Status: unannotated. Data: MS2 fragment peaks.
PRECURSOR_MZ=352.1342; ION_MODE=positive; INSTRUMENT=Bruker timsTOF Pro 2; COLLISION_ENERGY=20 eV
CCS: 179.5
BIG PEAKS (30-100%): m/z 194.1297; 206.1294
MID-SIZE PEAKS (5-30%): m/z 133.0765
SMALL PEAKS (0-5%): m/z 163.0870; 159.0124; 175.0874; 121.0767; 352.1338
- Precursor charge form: [M+H]+
- Peak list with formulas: 206.1294 C11H16N3O+, 194.1297 C10H16N3O+, 163.0870 C9H11N2O+, 159.0124 C6H5ClFN2+, 133.0765 C8H9N2+
- Can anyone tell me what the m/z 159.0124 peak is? C6H5ClFN2+
- Formula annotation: C16H19ClFN5O
- In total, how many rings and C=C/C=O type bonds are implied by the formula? 9
- List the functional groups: lactam, pyridine, pyrazole, aryl fluoride, aryl chloride
- Annotated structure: CN1C(=O)CCC(CNc2ncc(Cl)cc2F)C1c1cnn(C)c1
- Which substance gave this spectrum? (5R,6S)-5-{[(5-chloro-3-fluoropyridin-2-yl)amino]methyl}-1-methyl-6-(1-methyl-1H-pyrazol-4-yl)piperidin-2-one
